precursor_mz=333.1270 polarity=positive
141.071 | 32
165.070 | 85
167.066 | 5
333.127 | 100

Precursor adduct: [M+H]+
Formulas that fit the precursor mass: C17H20N2O3S (+0.8 ppm), C14H27ClF2S2 (-4.1 ppm), C12H20F4N2O2S (+4.7 ppm), C9H21FN4O6S (+9.5 ppm); 71 CHNOPSFCl formulas within 10 ppm
Chemical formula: C17H20N2O3S
Structure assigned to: N-{1-[2-(naphthalen-1-yl)acetyl]pyrrolidin-3-yl}methanesulfonamide
Q: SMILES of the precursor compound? CS(=O)(=O)NC1CCN(C(=O)Cc2cccc3ccccc23)C1
Which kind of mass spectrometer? Bruker timsTOF Pro 2
Which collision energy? 20 eV
CCS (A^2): 174.9
